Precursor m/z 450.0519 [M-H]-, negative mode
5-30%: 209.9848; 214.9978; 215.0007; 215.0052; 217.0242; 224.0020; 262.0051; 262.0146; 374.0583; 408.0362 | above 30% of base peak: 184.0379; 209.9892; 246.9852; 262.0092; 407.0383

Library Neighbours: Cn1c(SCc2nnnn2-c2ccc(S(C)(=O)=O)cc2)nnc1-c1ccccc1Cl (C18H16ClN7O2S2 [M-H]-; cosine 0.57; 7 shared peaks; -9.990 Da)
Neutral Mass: 451.0594
Formula: C18H13ClF3N7S
Fragments: 209.9892 C8H5ClN3S-
Smiles: Cn1c(SCc2nnnn2-c2ccc(C(F)(F)F)cc2)nnc1-c1ccccc1Cl
Instrument: Bruker timsTOF Pro 2
Collision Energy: 40 eV
Ccs: 196.3
